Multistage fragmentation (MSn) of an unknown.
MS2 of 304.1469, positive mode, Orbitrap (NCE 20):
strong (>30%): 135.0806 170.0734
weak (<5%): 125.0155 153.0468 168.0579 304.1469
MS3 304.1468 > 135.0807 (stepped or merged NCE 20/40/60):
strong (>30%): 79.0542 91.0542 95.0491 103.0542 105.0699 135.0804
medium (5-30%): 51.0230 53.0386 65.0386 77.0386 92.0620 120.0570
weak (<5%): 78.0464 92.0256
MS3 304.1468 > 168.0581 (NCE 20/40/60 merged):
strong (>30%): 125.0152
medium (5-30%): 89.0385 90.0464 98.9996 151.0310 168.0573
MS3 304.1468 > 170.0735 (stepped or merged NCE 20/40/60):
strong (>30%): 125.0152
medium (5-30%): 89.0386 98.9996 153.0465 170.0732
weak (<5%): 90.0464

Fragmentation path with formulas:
C18H23ClNO+ -(C9H12ClN)-> C9H11O+
C18H23ClNO+ -(C9H12O)-> C9H11ClN+
C18H23ClNO+ -(C9H10O)-> C9H13ClN+
1. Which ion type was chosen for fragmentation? [M+H]+
2. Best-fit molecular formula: C18H22ClNO
3. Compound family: Benzene and substituted derivatives / Phenylpropylamines
4. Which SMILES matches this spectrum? COc1cccc(C(C)NCCCc2ccccc2Cl)c1
5. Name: Tecalcet
